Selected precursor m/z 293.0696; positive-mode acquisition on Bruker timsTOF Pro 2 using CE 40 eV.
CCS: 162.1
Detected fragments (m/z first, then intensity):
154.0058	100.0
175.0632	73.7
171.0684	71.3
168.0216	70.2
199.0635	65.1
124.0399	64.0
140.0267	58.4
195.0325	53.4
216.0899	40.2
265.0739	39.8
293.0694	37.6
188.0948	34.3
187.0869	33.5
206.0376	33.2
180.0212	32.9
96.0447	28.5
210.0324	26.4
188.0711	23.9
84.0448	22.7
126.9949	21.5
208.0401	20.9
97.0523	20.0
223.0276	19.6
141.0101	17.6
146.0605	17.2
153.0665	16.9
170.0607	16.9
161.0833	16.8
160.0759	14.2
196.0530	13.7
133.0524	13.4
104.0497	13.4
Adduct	[M+H]+
Formula	C14H13ClN2O3
Smiles	Cc1nc(C)c(C(=O)N2CCOc3ccc(Cl)cc32)o1
Name	6-chloro-4-(2,4-dimethyl-1,3-oxazole-5-carbonyl)-3,4-dihydro-2H-1,4-benzoxazine
